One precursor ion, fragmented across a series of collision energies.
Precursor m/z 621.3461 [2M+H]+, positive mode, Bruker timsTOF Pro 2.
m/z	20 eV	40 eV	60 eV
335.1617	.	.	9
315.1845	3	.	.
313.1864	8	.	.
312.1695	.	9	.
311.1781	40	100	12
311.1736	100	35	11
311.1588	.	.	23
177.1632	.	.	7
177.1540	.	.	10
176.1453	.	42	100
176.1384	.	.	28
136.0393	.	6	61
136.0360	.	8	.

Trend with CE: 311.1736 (C19H23N2O2+) dominant early, 176.1453 (C12H18N+) dominant late.
Q: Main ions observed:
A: 311.1736 C19H23N2O2+; 176.1453 C12H18N+; 136.0393 C7H6NO2+
Q: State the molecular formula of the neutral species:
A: C19H22N2O2
Q: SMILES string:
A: Cc1cc(=O)c(C(=O)N2CCc3cc(C(C)(C)C)ccc32)c[nH]1
